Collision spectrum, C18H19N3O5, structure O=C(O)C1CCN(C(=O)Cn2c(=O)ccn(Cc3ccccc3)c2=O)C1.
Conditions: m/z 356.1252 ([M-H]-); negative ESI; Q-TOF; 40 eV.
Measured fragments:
153.0671 999
99.0188 677
114.0561 188
130.0661 48
160.0766 44
146.0256 37
158.0620 32
